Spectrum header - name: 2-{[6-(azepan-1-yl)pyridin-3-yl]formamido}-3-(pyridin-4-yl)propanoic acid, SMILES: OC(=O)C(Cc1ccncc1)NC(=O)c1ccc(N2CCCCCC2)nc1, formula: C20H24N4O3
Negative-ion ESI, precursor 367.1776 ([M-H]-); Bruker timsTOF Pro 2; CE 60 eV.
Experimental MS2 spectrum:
| mass | rel. int. |
| ---: | ---: |
| 89.0143 | 0.172 |
| 92.0498 | 1.000 |
| 244.1450 | 0.158 |
